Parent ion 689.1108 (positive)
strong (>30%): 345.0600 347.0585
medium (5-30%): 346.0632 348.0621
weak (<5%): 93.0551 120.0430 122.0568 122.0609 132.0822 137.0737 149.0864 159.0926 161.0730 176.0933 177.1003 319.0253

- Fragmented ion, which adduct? [2M+H]+
- Exact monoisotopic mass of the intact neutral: 344.0524
- Give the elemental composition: C17H17BrN2O
- Unsaturation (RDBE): 10
- Which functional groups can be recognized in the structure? amide, benzene ring, pyridine, aryl bromide
- Identify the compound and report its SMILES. c1(C)ccc(C(=O)N(Cc2cccc(Br)c2)C2CC2)cn1
- Any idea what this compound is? N-[(3-bromophenyl)methyl]-N-cyclopropyl-6-methylpyridine-3-carboxamide
- Which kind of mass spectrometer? Bruker timsTOF Pro 2
- Which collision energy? stepped 20/40/60 eV
- CCS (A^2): 234.2
